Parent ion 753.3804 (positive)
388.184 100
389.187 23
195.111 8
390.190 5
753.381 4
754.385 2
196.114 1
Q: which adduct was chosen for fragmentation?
[2M+Na]+
Q: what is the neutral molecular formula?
C18H27N3O5
What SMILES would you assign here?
CCOC(=O)c1c(C)[nH]c(C(=O)N2CCCN(C(=O)OCC)CC2)c1C
Which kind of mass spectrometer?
Bruker timsTOF Pro 2
Energy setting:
20/40/60 eV combined
Collision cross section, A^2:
265.9
